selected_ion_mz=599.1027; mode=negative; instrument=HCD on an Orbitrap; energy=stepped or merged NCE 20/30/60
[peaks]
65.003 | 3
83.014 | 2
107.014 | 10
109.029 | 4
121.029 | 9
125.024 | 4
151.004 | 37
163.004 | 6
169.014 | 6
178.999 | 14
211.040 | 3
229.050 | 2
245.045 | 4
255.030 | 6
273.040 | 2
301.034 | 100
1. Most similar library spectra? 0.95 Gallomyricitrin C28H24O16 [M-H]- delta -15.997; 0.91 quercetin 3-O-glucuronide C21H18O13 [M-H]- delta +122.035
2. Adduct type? [M-H]-
3. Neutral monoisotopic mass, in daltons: 600.1115
4. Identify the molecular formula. C28H24O15
5. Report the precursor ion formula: C28H23O15-
6. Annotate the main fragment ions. 301.034 C15H9O7-, 178.999 C8H3O5-, 151.004 C7H3O4-, 121.029 C7H5O2-, 107.014 C6H3O2-
7. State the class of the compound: Phenylpropanoids and polyketides > Flavonoids > Flavonoid glycosides
8. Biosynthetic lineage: Shikimates and Phenylpropanoids / Flavonoids / Flavonols
9. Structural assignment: CC1OC(Oc2c(-c3ccc(O)c(O)c3)oc3cc(O)cc(O)c3c2=O)C(OC(=O)c2cc(O)c(O)c(O)c2)C(O)C1O
10. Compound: 2''-O-Galloylquercitrin
11. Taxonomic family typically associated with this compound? Polygonaceae
